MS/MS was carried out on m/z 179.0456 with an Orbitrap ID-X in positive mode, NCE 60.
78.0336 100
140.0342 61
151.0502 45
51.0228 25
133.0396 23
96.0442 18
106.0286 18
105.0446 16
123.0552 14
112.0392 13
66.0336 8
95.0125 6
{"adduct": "[M+H]+", "formula": "C8H6N2O3", "fragments": "151.0502 C7H7N2O2+, 133.0396 C7H5N2O+, 105.0446 C6H5N2+", "smiles": "O=C(O)c1ccc2nc(O)cn2c1"}
